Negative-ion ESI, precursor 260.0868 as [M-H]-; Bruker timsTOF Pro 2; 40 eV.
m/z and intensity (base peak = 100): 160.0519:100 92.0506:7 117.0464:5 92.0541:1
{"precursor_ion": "C13H14N3OS-", "formula": "C13H15N3OS", "name": "N-(4-ethyl-5-methyl-1,3-thiazol-2-yl)-6-methylpyridine-3-carboxamide", "smiles": "CCc1nc(NC(=O)c2ccc(C)nc2)sc1C"}
